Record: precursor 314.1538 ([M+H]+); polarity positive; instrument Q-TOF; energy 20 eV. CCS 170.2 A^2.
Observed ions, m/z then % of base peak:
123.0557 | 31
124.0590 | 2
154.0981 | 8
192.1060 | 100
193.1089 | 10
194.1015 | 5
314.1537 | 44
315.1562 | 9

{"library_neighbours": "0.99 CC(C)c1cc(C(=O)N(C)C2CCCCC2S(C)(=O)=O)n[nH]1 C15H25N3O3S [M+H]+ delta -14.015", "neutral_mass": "313.1460", "formula": "C14H23N3O3S", "precursor_ion": "C14H24N3O3S+", "smiles": "CCc1cc(C(=O)N(C)C2CCCCC2S(C)(=O)=O)[nH]n1"}
